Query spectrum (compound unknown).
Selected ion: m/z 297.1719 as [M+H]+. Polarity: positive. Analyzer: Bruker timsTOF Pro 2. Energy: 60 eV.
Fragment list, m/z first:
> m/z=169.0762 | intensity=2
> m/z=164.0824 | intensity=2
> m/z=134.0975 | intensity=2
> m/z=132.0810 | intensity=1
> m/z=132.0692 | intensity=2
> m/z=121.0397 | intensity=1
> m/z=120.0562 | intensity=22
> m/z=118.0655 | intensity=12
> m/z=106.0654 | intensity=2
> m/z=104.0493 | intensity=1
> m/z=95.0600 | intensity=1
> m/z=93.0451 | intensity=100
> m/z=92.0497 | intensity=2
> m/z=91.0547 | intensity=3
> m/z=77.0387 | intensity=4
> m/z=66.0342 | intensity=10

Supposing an [M+H]+ ion, M works out to 297.1719 - 1.0073 = 296.1646 Da.
Mass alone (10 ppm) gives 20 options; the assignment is C17H20N4O, error +3.1 ppm, RDBE 10.
Fragment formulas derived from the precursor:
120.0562 C6H6N3+, loss of C11H15NO
118.0655 C8H8N+, loss of C9H13N3O
93.0451 C5H5N2+, loss of C12H16N2O
91.0547 C7H7+, loss of C10H14N4O
77.0387 C6H5+, loss of C11H16N4O; phenyl
66.0342 C4H4N+, loss of C13H17N3O
Portions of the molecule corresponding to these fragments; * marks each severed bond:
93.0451 *c1cc(N)ccn1
77.0387 *c1ccccc1
The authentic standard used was 2-(2-methyl-4-phenylpiperazine-1-carbonyl)pyridin-4-amine, C17H20N4O, SMILES CC1CN(c2ccccc2)CCN1C(=O)c1cc(N)ccn1.
